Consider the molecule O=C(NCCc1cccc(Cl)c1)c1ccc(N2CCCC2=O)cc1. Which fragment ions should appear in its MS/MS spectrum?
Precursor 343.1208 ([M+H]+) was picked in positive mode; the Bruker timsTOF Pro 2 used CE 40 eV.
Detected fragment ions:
major [>30%] at m/z 188.071 [C11H10NO2+].
moderate [5-30%] at m/z 103.055 [C8H7+]	139.032 [C8H8Cl+]	160.076 [C10H10NO+]	162.092 [C10H12NO+].
minor [<5%] at m/z 117.058 [C8H7N+].
